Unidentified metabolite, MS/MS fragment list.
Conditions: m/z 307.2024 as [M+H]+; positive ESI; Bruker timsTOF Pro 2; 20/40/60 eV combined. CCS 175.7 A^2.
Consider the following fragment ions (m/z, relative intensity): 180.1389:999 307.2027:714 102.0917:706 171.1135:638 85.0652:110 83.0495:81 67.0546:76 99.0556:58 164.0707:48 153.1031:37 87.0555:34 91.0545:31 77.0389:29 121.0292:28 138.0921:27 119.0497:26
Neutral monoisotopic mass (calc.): 306.1943. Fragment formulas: 180.1389 C11H18NO+, 171.1135 C8H15N2O2+, 164.0707 C9H10NO2+, 102.0917 C5H12NO+, 99.0556 C4H7N2O+, 85.0652 C5H9O+, 83.0495 C5H7O+, 67.0546 C5H7+. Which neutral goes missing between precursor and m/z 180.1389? C6H9NO2. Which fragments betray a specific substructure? 91.0545 = benzyl/tropylium; 77.0389 = phenyl. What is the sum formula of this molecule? C17H26N2O3. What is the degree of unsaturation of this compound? 6. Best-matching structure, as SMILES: c1cccc(OCCNC(=O)NCC2CCOC2)c1C(C)C.
